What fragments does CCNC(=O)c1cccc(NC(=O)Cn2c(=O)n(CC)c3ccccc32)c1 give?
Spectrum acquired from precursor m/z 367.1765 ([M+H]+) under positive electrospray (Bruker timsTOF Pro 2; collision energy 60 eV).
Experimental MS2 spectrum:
m/e = 92.0496,104.0495,119.0608,120.0445,131.0608,132.0451,132.0687,145.0768,147.0559,147.0922,173.0712,175.0874
int = 0.09,0.03,1.00,0.03,0.04,0.03,0.02,0.03,0.45,0.08,0.08,0.85
label = C6H6N+,C7H6N+,C7H7N2+,C7H6NO+,C8H7N2+,C8H6NO+,C8H8N2+,C9H9N2+,C8H7N2O+,C9H11N2+,C10H9N2O+,C10H11N2O+
